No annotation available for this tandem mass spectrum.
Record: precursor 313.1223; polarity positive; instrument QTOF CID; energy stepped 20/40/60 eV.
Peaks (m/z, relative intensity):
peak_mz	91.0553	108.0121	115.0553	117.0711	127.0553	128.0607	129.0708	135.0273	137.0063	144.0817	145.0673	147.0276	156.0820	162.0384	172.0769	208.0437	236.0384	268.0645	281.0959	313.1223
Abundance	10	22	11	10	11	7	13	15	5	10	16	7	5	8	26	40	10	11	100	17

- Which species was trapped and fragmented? [M+H]+
- Ion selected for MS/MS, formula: C14H21N2O4S+
- Diagnostic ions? 91.0553 = benzyl/tropylium
- Anyone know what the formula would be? C14H20N2O4S
- Which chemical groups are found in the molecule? ester, methoxy, sulfonamide, benzene ring, pyrrolidine
- Predicted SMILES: COC(=O)C1CN(S(=O)(=O)N(C)C)CC1c1ccccc1
